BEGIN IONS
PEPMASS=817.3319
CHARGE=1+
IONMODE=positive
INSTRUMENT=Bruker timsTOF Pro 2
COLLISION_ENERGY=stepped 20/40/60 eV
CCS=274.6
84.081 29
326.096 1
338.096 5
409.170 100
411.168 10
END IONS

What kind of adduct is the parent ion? [2M+H]+. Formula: C22H24N4O2S. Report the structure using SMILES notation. c1ccc(-n2c(CN3CCCC3)nnc2SCC2COc3ccccc3O2)cc1.
